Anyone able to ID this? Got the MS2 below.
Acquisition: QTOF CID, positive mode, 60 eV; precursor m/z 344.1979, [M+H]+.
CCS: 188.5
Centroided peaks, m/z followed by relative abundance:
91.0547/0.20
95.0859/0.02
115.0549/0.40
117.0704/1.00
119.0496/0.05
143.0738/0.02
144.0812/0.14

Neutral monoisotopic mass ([M+H]+): 344.1979 - 1.0073 = 343.1906 Da
Taking C19H25N3O3 from the 39 candidates at 10 ppm (+3.0 ppm error, RDBE 9).
Annotated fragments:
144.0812 C10H10N+, loss of C9H16N2O3
91.0547 C7H7+, loss of C12H19N3O3
Candidate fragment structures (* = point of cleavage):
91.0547 *c1ccc(C)cc1
Taken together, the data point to Cc1ccc(-c2nc(CNC(=O)NCCC3CCCCO3)co2)cc1 (C19H25N3O3).
